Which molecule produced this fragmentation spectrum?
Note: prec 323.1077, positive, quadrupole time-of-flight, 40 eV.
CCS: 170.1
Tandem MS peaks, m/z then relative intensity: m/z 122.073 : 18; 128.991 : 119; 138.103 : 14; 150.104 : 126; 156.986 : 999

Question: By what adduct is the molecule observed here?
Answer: [M+H]+
Question: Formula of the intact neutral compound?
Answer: C15H16ClFN4O
Question: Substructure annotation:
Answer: amide, benzene ring, piperidine, aryl fluoride, aryl chloride
Question: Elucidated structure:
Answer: Cc1nc(C2CCCCN2C(=O)c2cccc(F)c2Cl)n[nH]1
